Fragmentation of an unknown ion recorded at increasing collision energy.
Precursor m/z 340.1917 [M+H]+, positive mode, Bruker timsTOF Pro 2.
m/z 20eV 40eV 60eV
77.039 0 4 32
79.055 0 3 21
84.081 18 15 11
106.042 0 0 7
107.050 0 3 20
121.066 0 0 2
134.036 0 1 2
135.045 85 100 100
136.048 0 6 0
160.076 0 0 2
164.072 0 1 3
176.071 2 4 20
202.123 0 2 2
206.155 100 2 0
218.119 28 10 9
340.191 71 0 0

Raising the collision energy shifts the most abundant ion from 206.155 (C13H20NO+) to 135.045 (C8H7O2+).
Determine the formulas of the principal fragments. 218.119 C13H16NO2+, 206.155 C13H20NO+, 176.071 C10H10NO2+, 135.045 C8H7O2+, 107.050 C7H7O+, 84.081 C5H10N+, 79.055 C6H7+, 77.039 C6H5+. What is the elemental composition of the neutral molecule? C21H25NO3. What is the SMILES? Cc1cccc(C(=O)N2CCC(Oc3c(C)cccc3C)CC2)c1O.
